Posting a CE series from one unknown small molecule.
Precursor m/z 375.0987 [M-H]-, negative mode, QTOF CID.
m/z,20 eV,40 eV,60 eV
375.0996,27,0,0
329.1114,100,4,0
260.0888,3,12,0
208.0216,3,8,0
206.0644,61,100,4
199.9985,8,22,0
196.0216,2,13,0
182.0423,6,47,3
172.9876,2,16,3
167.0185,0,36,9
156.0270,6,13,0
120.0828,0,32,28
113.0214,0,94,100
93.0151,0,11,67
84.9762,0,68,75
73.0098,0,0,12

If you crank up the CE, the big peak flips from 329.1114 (C18H15F2N2O2-) to 113.0214 (C6H3F2-).
Exercise: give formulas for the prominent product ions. 329.1114 C18H15F2N2O2-; 206.0644 C11H12NOS-; 199.9985 C8H4F2NOS-; 196.0216 C9H4F2NO2-; 182.0423 C9H6F2NO-; 156.0270 C7H4F2NO-; 113.0214 C6H3F2-; 93.0151 C6H2F-
Write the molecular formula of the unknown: C19H18F2N2O2S
Structure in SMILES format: Cc1ccc(NC(=O)C2CSCN2C(=O)c2cc(F)cc(F)c2)c(C)c1
